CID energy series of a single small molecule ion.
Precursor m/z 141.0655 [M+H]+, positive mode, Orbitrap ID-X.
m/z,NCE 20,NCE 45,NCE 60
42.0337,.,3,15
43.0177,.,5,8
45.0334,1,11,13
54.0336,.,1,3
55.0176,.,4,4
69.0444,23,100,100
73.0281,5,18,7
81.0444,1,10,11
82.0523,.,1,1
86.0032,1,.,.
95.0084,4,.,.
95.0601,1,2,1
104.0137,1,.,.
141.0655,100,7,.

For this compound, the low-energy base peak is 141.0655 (C6H9N2O2+) and the high-energy base peak is 69.0444 (C3H5N2+).
FRAGMENTS	81.0444 C4H5N2+, 73.0281 C3H5O2+, 69.0444 C3H5N2+, 45.0334 C2H5O+
FORMULA	C6H8N2O2
SMILES	O=C(O)CCn1ccnc1
